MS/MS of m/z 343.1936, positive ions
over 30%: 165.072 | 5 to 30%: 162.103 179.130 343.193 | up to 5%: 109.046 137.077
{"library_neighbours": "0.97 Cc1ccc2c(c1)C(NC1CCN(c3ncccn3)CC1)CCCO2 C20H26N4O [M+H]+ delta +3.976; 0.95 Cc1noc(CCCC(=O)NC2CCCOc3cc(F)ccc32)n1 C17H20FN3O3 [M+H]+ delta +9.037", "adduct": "[M+H]+", "formula": "C19H23FN4O", "diagnostic_ions": "109.046 = fluorobenzyl", "smiles": "Fc1ccc2c(c1)C(NC1CCN(c3ncccn3)CC1)CCCO2", "name": "N-(7-fluoro-2,3,4,5-tetrahydro-1-benzoxepin-5-yl)-1-(pyrimidin-2-yl)piperidin-4-amine", "instrument": "Bruker timsTOF Pro 2", "collision_energy": "20 eV", "ccs": "179.1"}
